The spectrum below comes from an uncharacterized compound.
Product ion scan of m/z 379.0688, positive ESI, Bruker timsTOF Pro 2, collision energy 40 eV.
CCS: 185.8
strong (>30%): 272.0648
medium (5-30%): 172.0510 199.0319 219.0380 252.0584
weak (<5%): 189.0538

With [M+H]+ as the ion type, we get M = 379.0688 - 1.0073 = 378.0615.
formula_candidates=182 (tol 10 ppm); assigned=C13H13F3N4O4S; error=+1.5 ppm; rdbe=8
Sub-formulas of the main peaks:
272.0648 C11H9F3N3O2+, loss of C2H5NO2S
252.0584 C11H8F2N3O2+, loss of C2H6FNO2S
172.0510 C9H6N3O+, loss of C4H8F3NO3S
Answer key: 2-methyl-5-{3-[2-(2,2,2-trifluoroethoxy)pyridin-4-yl]-1,2,4-oxadiazol-5-yl}-1lambda6,2-thiazolidine-1,1-dione (C13H13F3N4O4S); SMILES CN1CCC(c2nc(-c3ccnc(OCC(F)(F)F)c3)no2)S1(=O)=O
